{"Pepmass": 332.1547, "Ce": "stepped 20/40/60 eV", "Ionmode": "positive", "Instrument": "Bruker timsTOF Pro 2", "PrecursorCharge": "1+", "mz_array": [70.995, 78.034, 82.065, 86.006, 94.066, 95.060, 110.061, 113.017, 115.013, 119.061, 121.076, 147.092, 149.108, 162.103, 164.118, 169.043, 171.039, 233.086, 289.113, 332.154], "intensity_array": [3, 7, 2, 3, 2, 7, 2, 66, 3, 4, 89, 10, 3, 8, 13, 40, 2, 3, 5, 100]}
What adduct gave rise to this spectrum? [M+H]+
Assigned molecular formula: C16H21N5OS
Notes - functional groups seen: amide; tertiary amine; aniline nitrogen; pyridine; piperazine; thiazole
Write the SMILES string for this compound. CCC(=O)Nc1nc(CN2CCN(c3ccccn3)CC2)cs1
